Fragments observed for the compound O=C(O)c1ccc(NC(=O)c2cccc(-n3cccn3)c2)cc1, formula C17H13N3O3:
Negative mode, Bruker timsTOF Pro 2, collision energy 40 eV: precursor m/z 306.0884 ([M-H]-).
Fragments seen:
(67.0314 0.62) [C3H3N2-],
(75.0247 0.09) [C6H3-],
(116.0505 0.05),
(118.0302 0.73) [C7H4NO-],
(119.0139 0.10) [C7H3O2-],
(143.0619 1.00) [C9H7N2-],
(162.0197 0.13) [C8H4NO3-],
(235.0896 0.08),
(262.1017 0.11) [C16H12N3O-],
(306.0892 0.08) [C17H12N3O3-]
CCS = 174.6
